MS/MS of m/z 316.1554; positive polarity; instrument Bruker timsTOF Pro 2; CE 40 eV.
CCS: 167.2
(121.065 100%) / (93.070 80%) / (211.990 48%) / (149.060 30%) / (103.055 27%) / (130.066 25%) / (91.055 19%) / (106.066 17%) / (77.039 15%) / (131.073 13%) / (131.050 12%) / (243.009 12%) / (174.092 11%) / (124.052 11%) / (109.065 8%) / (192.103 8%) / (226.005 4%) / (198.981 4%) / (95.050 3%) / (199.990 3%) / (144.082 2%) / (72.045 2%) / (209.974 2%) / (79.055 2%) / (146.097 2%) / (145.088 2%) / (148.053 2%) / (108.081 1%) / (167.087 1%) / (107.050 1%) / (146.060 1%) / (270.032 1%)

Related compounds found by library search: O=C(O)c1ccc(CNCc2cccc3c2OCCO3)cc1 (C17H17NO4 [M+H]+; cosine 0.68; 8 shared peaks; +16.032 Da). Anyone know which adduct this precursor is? [M+H]+. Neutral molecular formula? C18H21NO4. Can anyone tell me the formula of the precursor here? C18H22NO4+. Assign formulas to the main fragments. 149.060 C9H9O2+; 130.066 C9H8N+; 121.065 C8H9O+; 103.055 C8H7+; 93.070 C7H9+. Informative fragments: 91.055 = benzyl/tropylium; 77.039 = phenyl. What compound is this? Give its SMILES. Cc1ccc(C2COCCN2Cc2ccccc2CC(=O)O)o1.
